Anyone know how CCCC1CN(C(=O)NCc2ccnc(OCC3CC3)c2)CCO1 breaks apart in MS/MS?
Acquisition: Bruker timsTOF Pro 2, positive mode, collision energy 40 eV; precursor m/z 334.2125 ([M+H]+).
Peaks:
- high (30-100%): 130.123, 151.051
- mid (5-30%): 112.113, 280.166, 74.061, 133.040
- low (0-5%): 86.097
CCS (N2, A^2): 189.8
